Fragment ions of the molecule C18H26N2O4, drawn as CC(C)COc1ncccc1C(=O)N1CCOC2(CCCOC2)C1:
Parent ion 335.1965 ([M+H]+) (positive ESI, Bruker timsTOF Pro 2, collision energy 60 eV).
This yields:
66.0348 (3, C4H4N+), 67.0184 (2, C4H3O+), 74.0614 (3, C3H8NO+), 77.0396 (7, C6H5+), 79.0553 (5, C6H7+), 93.0450 (6, C5H5N2+), 94.0293 (59, C5H4NO+), 94.0658 (2, C6H8N+), 97.0660 (15, C6H9O+), 114.0913 (2, C6H12NO+), 121.0412 (11, C6H5N2O+), 122.0243 (100, C6H4NO2+)
